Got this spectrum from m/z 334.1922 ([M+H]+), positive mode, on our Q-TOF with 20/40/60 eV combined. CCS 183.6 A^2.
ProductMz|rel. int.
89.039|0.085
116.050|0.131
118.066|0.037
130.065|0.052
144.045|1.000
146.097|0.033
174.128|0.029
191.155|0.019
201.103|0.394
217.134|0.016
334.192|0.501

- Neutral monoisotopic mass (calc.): 333.1841
- Annotated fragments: 201.103 C12H13N2O+; 144.045 C9H6NO+; 116.050 C8H6N+
- Assignment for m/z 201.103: C12H13N2O+
- Formula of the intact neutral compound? C21H23N3O
- What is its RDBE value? 12
- Tentative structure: O=C(NCCCN1CCc2ccccc2C1)c1cc2ccccc2[nH]1
